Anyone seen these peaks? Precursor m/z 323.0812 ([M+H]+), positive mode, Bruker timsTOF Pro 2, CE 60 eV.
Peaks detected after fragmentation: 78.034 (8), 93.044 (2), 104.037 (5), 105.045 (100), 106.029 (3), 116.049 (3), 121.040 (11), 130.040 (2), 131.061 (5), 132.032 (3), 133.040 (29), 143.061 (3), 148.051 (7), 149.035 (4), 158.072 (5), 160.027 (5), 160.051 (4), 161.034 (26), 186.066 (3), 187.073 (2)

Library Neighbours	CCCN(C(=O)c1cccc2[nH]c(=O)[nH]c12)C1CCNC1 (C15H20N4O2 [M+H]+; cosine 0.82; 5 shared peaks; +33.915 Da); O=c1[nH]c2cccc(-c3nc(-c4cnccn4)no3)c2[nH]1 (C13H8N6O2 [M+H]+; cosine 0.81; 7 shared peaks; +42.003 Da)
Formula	C13H14N4O4S
Fragments	133.040 C7H5N2O+; 105.045 C6H5N2+; 104.037 C6H4N2+
Smiles	CCS(=O)(=O)CCc1noc(-c2cccc3[nH]c(=O)[nH]c23)n1
Name	4-{3-[2-(ethanesulfonyl)ethyl]-1,2,4-oxadiazol-5-yl}-2,3-dihydro-1H-1,3-benzodiazol-2-one
